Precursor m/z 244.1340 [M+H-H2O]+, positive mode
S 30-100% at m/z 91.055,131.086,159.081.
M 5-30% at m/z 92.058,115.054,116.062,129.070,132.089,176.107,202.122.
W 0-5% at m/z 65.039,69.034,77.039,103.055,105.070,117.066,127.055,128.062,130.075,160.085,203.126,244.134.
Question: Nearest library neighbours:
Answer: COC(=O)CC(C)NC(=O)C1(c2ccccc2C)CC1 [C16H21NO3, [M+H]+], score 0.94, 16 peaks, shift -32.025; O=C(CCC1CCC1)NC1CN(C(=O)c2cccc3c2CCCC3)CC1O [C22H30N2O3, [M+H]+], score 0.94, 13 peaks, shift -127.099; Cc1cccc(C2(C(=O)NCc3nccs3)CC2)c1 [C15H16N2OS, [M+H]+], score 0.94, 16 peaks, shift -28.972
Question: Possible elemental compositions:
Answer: C15H19NO3 (+3.0 ppm), C9H20N5O2P (+7.0 ppm), C12H23NO3S (-9.9 ppm); 10 CHNOPSFCl formulas within 10 ppm
Question: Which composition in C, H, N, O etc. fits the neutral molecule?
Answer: C15H19NO3
Question: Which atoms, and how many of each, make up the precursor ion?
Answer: C15H18NO2+
Question: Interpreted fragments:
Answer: 202.122 C13H16NO+; 159.081 C11H11O+; 131.086 C10H11+; 116.062 C9H8+; 91.055 C7H7+
Question: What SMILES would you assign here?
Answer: O=C(NC1(c2ccccc2)CCC1)C1COCCO1
Question: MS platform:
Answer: Bruker timsTOF Pro 2
Question: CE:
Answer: stepped 20/40/60 eV
Question: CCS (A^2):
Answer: 153.5
